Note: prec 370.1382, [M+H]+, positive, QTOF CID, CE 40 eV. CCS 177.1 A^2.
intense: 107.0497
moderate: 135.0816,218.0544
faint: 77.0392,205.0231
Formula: C17H18F3N3O3
Smiles: CC(Cc1ccc(O)cc1)N(C)C(=O)c1ccc(OCC(F)(F)F)nn1
